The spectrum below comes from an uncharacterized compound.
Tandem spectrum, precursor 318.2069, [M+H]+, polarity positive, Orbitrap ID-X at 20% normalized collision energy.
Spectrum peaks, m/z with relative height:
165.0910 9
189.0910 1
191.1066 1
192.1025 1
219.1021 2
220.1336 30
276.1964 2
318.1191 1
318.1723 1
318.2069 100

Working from [M+H]+: M = 318.2069 - 1.0073 = 317.1996 Da.
The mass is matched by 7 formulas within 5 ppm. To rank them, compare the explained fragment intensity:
C19H27NO3 +1.7 ppm, 100%
C14H28ClN5O +4.4 ppm, 100%
C12H27N7OS -0.5 ppm, 76%
C9H25F2N7O3 +2.9 ppm, 26%
C13H28N5O2P +4.9 ppm, 23%
Candidate C19H27NO3 preferred (+1.7 ppm, RDBE 7); candidates such as C14H28ClN5O achieve the same coverage only with more heteroatom kinds.
Fragment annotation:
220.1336 C13H18NO2+, loss of C6H10O
165.0910 C10H13O2+, loss of C9H15NO
Based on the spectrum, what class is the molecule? Tetrahydroisoquinolines
ID: COc1cc2c(cc1OC)C1CC(=O)C(CC(C)C)CN1CC2  FORMULA: C19H27NO3
